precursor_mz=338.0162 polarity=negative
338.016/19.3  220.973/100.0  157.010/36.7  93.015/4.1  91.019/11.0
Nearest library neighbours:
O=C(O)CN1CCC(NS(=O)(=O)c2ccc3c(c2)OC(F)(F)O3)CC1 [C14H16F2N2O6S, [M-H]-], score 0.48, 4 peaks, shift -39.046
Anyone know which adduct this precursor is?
[M-H]-
Formula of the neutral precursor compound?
C11H11F2NO7S
Which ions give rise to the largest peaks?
157.010 C7H3F2O2-, 93.015 C6H2F-, 91.019 C6H3O-
In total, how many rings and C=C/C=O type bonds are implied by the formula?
6
What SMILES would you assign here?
CC(O)C(NS(=O)(=O)c1ccc2c(c1)OC(F)(F)O2)C(=O)O
Give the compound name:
(2S,3S)-2-(2,2-difluoro-1,3-dioxaindane-5-sulfonamido)-3-hydroxybutanoic acid
MS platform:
Bruker timsTOF Pro 2
CE:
stepped 20/40/60 eV
Collision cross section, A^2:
164.2
